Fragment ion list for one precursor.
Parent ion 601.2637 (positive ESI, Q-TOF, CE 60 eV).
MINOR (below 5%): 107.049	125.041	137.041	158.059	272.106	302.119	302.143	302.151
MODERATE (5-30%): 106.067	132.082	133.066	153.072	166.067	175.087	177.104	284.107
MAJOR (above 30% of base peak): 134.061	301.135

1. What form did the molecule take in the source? [2M+H]+
2. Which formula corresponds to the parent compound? C17H17FN2O2
3. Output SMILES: NC(=O)c1cccc(CN2CCOc3cccc(F)c3C2)c1
